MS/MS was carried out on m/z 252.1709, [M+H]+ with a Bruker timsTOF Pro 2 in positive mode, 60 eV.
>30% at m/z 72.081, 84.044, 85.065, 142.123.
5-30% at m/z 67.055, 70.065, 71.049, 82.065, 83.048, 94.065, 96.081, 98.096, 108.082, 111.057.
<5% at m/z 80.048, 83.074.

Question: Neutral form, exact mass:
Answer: 251.1634
Question: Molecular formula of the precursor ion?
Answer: C13H22N3O2+
Question: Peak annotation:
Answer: 142.123 C8H16NO+; 98.096 C6H12N+; 85.065 C5H9O+; 84.044 C4H6NO+; 72.081 C4H10N+
Question: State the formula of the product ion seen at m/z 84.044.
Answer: C4H6NO+
Question: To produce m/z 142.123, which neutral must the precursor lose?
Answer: C5H6N2O
Question: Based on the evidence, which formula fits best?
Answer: C13H21N3O2
Question: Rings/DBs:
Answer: 5
Question: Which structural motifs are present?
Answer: phenol; tertiary amine; pyrimidine
Question: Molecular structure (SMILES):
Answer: Cc1cc(O)nc(C(C)N(C)CC2CCCO2)n1
